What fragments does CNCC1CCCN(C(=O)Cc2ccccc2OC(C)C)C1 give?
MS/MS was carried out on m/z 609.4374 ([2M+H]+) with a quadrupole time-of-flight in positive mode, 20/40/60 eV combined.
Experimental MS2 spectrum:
98.096: 3 / 129.139: 2 / 135.045: 4 / 214.123: 2 / 245.164: 14 / 305.222: 100.
Collision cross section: 247.4
